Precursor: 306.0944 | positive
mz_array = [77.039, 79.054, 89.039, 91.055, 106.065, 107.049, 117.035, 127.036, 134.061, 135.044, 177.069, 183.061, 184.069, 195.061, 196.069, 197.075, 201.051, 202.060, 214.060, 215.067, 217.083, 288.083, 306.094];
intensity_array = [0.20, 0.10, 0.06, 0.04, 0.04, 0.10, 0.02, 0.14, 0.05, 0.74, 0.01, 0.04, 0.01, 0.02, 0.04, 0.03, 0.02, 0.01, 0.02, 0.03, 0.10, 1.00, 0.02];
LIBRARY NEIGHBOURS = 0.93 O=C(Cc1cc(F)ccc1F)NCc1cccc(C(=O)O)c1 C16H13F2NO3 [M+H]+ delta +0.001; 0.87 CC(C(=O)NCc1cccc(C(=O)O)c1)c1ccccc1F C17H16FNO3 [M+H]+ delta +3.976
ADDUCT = [M+H]+
FORMULA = C16H13F2NO3
FRAGMENTS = 288.083 C16H12F2NO2+; 135.044 C8H7O2+; 134.061 C8H8NO+; 127.036 C7H5F2+; 107.049 C7H7O+; 89.039 C7H5+; 79.054 C6H7+; 77.039 C6H5+
NEUTRAL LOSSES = H2O (water) to 288.083
GROUPS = carboxylic acid, amide, benzene ring, aryl fluoride
SMILES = O=C(Cc1ccc(F)c(F)c1)NCc1cccc(C(=O)O)c1
INSTRUMENT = Bruker timsTOF Pro 2
COLLISION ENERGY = 20/40/60 eV combined
CCS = 171.6
